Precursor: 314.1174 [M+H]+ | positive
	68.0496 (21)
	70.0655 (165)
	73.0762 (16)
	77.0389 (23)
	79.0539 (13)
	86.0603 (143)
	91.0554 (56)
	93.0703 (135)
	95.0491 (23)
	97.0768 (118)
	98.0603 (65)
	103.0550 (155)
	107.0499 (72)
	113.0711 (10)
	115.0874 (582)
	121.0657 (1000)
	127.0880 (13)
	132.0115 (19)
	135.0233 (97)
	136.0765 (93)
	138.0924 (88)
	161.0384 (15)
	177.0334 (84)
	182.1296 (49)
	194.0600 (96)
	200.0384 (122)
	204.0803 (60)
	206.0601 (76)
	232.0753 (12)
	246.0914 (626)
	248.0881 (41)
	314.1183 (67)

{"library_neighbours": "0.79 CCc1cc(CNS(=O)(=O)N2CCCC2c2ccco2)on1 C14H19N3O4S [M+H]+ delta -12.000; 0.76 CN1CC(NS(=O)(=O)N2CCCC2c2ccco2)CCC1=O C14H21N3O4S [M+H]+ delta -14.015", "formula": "C13H19N3O4S", "fragments": "246.0914 C9H16N3O3S+, 200.0384 C8H10NO3S+, 121.0657 C8H9O+, 115.0874 C5H11N2O+, 103.0550 C8H7+, 93.0703 C7H9+, 86.0603 C4H8NO+, 70.0655 C4H8N+", "diagnostic_ions": "70.0655 = pyrrolinium (proline/pyrrolidine immonium)", "rdbe": "6", "smiles": "O=C1CCN(S(=O)(=O)N2CCCC2c2ccco2)CCN1", "instrument": "Bruker timsTOF Pro 2", "collision_energy": "20 eV", "ccs": "161.9"}
